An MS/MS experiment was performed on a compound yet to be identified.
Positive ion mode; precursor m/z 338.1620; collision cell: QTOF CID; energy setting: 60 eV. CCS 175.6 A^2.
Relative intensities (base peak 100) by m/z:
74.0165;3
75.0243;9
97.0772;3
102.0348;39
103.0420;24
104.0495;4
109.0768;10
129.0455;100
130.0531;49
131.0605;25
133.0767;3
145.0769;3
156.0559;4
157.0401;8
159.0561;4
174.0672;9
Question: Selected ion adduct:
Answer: [M+H]+
Question: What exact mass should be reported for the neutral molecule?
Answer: 337.1539
Question: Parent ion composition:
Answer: C18H20N5O2+
Question: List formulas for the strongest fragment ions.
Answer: 174.0672 C9H8N3O+, 157.0401 C9H5N2O+, 131.0605 C8H7N2+, 130.0531 C8H6N2+, 129.0455 C8H5N2+, 109.0768 C6H9N2+, 103.0420 C7H5N+, 102.0348 C7H4N+
Question: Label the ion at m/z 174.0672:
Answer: C9H8N3O+
Question: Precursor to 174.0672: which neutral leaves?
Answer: C9H12N2O
Question: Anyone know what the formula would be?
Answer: C18H19N5O2
Question: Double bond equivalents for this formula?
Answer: 12
Question: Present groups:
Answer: amide, pyridine, pyrazole
Question: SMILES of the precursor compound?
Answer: n1ccc(C(=O)NC2CCOC2c2cn(C)nc2C)c2cnccc12
Question: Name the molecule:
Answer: N-[(2R,3S)-2-(1,3-dimethyl-1H-pyrazol-4-yl)oxolan-3-yl]-1,6-naphthyridine-4-carboxamide
